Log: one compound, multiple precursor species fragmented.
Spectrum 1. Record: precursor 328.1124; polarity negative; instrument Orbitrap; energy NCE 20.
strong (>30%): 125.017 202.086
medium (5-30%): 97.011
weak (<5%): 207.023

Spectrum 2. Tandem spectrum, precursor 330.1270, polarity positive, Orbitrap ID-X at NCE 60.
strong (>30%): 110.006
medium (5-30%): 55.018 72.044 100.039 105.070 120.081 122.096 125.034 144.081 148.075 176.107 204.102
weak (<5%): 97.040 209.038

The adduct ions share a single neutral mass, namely 329.1197 from 328.1124 as [M-H]-; 329.1197 from 330.1270 as [M+H]+.
Question: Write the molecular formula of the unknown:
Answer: C17H19N3O2S
Question: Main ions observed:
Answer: from the [M-H]- precursor, 207.023 C9H7N2O2S-; 202.086 C12H12NO2-
Question: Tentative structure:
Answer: Cc1ccc(NC(=O)CCC(=O)NN=Cc2cccs2)cc1C
